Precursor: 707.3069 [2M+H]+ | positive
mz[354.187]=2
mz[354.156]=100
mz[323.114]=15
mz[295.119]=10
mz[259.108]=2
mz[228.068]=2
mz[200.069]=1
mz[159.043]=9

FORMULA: C18H19N5O3
FRAGMENTS: 354.156 C18H20N5O3+; 323.114 C17H15N4O3+; 295.119 C16H15N4O2+; 159.043 C10H7O2+
GROUPS: amide; benzene ring; furan
SMILES: CNC(=O)C1Cn2c(C)nnc2CN1C(=O)c1cc2cc(C)ccc2o1
INSTRUMENT: Bruker timsTOF Pro 2
COLLISION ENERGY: 20/40/60 eV combined
CCS: 296.5
